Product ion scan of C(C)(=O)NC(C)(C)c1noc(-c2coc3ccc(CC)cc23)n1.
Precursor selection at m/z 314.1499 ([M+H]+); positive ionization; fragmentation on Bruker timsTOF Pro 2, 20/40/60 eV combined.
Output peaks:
[91.055:5] (C7H7+);[100.076:3] (C5H10NO+);[102.047:2] (C8H6+);[115.055:9] (C9H7+);[117.071:3] (C9H9+);[130.042:9];[132.082:2];[158.037:3];[160.077:3];[173.061:100];[255.114:79] (C15H15N2O2+);[272.140:14] (C15H18N3O2+);[314.151:11] (C17H20N3O3+)
